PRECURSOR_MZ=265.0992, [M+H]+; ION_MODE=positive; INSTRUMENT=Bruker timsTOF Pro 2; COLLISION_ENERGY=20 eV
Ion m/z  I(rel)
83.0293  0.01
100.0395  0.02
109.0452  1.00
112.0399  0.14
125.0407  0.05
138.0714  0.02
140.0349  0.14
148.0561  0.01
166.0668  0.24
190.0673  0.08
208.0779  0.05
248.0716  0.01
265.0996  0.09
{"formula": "C13H13FN2O3", "name": "N-[(2-fluorophenyl)methyl]-2-[(5-methyl-1,2-oxazol-3-yl)oxy]acetamide", "smiles": "Cc1cc(OCC(=O)NCc2ccccc2F)no1"}
